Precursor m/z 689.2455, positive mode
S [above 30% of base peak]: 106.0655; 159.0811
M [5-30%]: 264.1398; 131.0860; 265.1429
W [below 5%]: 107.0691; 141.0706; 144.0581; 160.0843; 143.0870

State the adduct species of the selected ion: [2M+H]+
Suggest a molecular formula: C18H20N2O3S
Groups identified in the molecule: amide, sulfonamide, benzene ring
Enter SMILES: Cc1cccc(C2CC2C(=O)Nc2ccc(CS(N)(=O)=O)cc2)c1
Which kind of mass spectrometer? Bruker timsTOF Pro 2
Energy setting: 60 eV
CCS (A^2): 246.4
